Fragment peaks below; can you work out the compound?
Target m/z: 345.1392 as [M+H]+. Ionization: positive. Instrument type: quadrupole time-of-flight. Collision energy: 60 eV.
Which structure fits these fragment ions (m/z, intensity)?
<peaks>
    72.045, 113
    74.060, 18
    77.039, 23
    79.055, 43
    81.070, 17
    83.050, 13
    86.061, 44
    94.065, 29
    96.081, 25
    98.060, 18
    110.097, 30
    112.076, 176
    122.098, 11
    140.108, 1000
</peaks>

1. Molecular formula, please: C17H20N4O2S
2. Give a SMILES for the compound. O=C(Nc1ccccc1)c1nnc(CN2CCOCC23CCC3)s1
